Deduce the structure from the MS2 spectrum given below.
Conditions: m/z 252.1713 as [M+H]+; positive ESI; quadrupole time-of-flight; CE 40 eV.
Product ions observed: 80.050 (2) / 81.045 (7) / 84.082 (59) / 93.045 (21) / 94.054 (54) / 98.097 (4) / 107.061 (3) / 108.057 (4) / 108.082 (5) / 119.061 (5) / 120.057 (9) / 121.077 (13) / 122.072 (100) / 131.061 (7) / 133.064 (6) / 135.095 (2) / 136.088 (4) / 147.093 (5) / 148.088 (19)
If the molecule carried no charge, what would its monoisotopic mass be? 251.1634. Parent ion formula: C13H22N3O2+. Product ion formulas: 148.088 C8H10N3+, 122.072 C6H8N3+, 94.054 C5H6N2+, 93.045 C5H5N2+, 84.082 C5H10N+. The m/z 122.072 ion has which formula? C6H8N3+. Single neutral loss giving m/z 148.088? C5H12O2. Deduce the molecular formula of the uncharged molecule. C13H21N3O2. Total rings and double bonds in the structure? 5. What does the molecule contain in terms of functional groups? methoxy, tertiary amine, morpholine, pyrimidine. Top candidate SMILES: COCC1CN(Cc2ncccn2)CC(C)(C)O1.
